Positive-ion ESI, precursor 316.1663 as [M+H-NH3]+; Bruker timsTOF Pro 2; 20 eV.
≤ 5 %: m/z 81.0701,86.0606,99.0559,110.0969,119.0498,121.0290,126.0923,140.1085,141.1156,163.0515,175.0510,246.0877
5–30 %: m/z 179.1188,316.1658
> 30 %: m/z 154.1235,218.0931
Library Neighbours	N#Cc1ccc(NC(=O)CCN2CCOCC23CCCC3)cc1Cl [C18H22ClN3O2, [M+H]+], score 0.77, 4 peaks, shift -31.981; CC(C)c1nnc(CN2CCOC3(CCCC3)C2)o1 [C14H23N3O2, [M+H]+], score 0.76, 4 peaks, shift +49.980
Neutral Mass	332.1848
Formula	C17H24N4O3
Rdbe	8
Smiles	Cc1cc(C(=O)N2CCC(N3CCCC3C(N)=O)CC2)cc(O)n1
